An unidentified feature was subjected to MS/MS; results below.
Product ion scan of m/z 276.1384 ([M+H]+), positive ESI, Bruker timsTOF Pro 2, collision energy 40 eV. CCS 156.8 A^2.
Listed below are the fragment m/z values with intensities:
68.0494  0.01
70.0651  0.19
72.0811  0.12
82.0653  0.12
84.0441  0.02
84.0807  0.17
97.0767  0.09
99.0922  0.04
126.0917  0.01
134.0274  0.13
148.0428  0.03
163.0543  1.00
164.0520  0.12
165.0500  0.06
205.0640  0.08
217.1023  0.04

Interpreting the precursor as [M+H]+ gives M = 276.1384 - 1.0073, i.e. 275.1311 Da.
Taking C11H21N3O3S from the 17 candidates at 10 ppm (+2.8 ppm error, RDBE 3).
Which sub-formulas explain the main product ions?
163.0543 C5H11N2O2S+, loss of C6H11NO
134.0274 C4H8NO2S+, loss of C7H14N2O
97.0767 C5H9N2+, loss of C6H13NO3S
84.0807 C5H10N+, loss of C6H12N2O3S; tetrahydropyridinium (piperidine type)
82.0653 C5H8N+, loss of C6H14N2O3S
72.0811 C4H10N+, loss of C7H12N2O3S
70.0651 C4H8N+, loss of C7H14N2O3S; pyrrolinium (proline/pyrrolidine immonium)
Cleaved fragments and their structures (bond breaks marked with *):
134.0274 *S(=O)(=O)N1CCCC1
97.0767 *NC1CCCN(*)C1
84.0807 *C1CCCN(*)C1
82.0653 *C1CCCN(*)C1
What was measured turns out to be CC(=O)NC1CCCN(S(=O)(=O)N2CCCC2)C1, i.e. C11H21N3O3S.
